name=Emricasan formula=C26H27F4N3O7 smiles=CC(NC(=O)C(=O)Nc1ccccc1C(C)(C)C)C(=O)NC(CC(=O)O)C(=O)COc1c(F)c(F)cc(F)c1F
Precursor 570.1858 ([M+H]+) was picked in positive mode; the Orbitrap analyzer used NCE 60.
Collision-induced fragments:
m/z,RA,annotation
44.0495,75,C2H6N+
71.0365,26,C3H5NO+
91.0541,49,
112.0392,29,C5H6NO2+
120.0443,28,C7H6NO+
160.0758,89,C10H10NO+
176.1072,45,C11H14NO+
236.0333,100,C9H6F4NO2+
